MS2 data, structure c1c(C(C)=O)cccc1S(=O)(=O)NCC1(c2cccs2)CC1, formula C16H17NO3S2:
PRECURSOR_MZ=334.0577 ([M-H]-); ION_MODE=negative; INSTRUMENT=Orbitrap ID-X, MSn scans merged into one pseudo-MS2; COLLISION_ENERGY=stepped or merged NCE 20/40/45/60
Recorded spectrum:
41.003 (75)
61.971 (121)
63.962 (43)
64.970 (72)
77.965 (57)
78.973 (96)
79.981 (155)
82.996 (85)
119.050 (844)
122.020 (80)
123.027 (423)
134.061 (337)
135.045 (79)
183.012 (347)
198.023 (744)
334.058 (1000)
